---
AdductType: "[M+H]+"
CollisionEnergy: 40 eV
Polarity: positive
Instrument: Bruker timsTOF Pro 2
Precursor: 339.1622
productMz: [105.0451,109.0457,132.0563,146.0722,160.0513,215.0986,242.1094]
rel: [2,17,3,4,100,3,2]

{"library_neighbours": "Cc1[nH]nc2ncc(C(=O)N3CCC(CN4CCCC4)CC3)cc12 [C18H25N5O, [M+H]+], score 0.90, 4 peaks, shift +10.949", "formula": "C19H19FN4O", "precursor_ion": "C19H20FN4O+", "groups": "amide; benzene ring; pyrazole; pyrimidine; aryl fluoride", "smiles": "Cc1ccn2ncc(C(=O)N(Cc3ccc(F)cc3)CC3CC3)c2n1", "name": "N-(cyclopropylmethyl)-N-[(4-fluorophenyl)methyl]-5-methylpyrazolo[1,5-a]pyrimidine-3-carboxamide"}
